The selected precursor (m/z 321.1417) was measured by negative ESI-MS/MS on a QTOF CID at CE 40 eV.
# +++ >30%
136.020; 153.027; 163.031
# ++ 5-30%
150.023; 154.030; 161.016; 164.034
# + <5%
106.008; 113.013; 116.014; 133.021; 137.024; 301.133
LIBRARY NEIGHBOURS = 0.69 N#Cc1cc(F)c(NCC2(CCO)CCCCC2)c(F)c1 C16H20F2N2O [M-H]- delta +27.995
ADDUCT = [M-H]-
NEUTRAL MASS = 322.1493
FORMULA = C17H20F2N2O2
SMILES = N#Cc1cc(F)c(NCC2CCC3(CCOCC3)C2O)c(F)c1
